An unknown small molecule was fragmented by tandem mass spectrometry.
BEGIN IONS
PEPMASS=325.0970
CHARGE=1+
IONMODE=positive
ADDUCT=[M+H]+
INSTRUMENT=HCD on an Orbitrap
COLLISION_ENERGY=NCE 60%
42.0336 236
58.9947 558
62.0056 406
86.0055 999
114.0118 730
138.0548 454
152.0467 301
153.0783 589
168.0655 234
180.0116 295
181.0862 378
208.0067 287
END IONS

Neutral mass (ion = [M+H]+): 325.0970 - 1.0073 = 324.0897 Da.
Neutral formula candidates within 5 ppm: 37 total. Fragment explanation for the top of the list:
C13H16N4O4S +1.5 ppm, 100%
C10H17FN4O5S -2.0 ppm, 89%
C9H20F3N2O3PS +4.0 ppm, 81%
C8H17ClN8O2S +4.2 ppm, 95%
The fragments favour C13H16N4O4S (+1.5 ppm; RDBE 8).
Key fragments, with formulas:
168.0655 C8H10NO3+, loss of C5H7N3OS
153.0783 C8H11NO2+, loss of C5H6N3O2S
152.0467 C8H8O3+, loss of C5H9N4OS
138.0548 C7H8NO2+, loss of C6H9N3O2S
114.0118 C3H4N3S+, loss of C10H13NO4
62.0056 CH4NS+, loss of C12H13N3O4
58.9947 C2H3S+, loss of C11H14N4O4
42.0336 C2H4N+, loss of C11H13N3O4S
Substructures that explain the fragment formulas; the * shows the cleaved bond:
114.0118 *CSc1cn[nH]n1
These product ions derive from C(=O)(CSc1cn[nH]n1)Nc1cc(OC)c(OC)c(OC)c1, molecular formula C13H16N4O4S.
